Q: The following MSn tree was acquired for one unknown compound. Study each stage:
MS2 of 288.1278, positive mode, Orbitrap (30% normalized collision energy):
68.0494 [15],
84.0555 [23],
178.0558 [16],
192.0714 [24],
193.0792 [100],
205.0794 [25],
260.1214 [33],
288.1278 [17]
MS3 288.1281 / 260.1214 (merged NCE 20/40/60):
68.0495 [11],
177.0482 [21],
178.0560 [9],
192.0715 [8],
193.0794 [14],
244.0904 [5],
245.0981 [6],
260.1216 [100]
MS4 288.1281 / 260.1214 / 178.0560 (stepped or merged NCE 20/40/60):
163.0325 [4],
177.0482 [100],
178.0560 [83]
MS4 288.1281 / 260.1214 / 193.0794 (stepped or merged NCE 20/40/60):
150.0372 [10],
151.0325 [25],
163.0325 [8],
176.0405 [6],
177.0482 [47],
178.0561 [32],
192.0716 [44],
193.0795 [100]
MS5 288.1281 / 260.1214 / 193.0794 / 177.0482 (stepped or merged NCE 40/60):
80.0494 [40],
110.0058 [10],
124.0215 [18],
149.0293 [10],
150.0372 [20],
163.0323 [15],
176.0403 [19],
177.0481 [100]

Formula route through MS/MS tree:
C14H18N5S+, minus N2 gives C14H18N3S+, minus C5H8N gives C9H10N2S+
C14H18N5S+, minus N2 gives C14H18N3S+, minus C4H5N gives C10H13N2S+, minus CH4 gives C9H9N2S+
Question: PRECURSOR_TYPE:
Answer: [M+H]+
Question: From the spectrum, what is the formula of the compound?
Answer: C14H17N5S
Question: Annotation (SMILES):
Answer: C(C)(C)c1nc2ccc(NCc3cnnn3C)cc2s1
